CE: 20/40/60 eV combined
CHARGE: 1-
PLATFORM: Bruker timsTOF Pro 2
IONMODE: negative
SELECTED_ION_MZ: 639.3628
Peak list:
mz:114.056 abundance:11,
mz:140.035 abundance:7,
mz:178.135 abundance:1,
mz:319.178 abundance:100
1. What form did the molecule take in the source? [2M-H]-
2. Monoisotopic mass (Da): 320.1848
3. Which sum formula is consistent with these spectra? C16H24N4O3
4. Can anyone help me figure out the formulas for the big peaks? 319.178 C16H23N4O3-; 140.035 C6H6NO3-; 114.056 C5H8NO2-
5. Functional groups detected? carboxylic acid, urea, pyrazole
6. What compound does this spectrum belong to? 3-{[(3-cyclohexyl-1-methyl-1H-pyrazol-4-yl)carbamoyl]amino}cyclobutane-1-carboxylic acid
7. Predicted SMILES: Cn1cc(NC(=O)NC2CC(C(=O)O)C2)c(C2CCCCC2)n1
